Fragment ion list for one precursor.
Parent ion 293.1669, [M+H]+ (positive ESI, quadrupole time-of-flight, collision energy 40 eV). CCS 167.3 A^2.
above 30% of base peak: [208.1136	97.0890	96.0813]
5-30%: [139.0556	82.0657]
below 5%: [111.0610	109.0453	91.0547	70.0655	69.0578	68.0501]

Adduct [M+H]+ -> M = 293.1669 - 1.0073 = 292.1596 Da
15 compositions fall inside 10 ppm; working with C16H21FN2O2 (+3.1 ppm; RDBE 7).
Sub-formulas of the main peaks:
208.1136 C12H15FNO+, loss of C4H7NO
139.0556 C8H8FO+, loss of C8H14N2O
97.0890 C6H11N+, loss of C10H11FNO2
96.0813 C6H10N+, loss of C10H12FNO2
82.0657 C5H8N+, loss of C11H14FNO2
69.0578 C4H7N+, loss of C12H15FNO2
Q: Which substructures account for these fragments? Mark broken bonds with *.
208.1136 *C1CCCN1CCOc1ccccc1F
139.0556 *CCOc1ccccc1F
97.0890 *CCN1CCCC1*
96.0813 *CCN1CCCC1*
We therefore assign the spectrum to O=C(NC1CC1)C1CCCN1CCOc1ccccc1F, a compound of formula C16H21FN2O2.
